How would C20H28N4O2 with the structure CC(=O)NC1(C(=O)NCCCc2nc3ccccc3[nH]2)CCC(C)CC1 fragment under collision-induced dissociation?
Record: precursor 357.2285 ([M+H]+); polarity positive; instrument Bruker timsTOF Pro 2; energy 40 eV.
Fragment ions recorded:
95.086/69 (C7H11+);112.112/999 (C7H14N+);154.123/205 (C9H16NO+);159.092/863 (C10H11N2+);176.119/201 (C10H14N3+);186.102/25 (C11H12N3+);202.098/33 (C11H12N3O+);298.190/20 (C18H24N3O+)
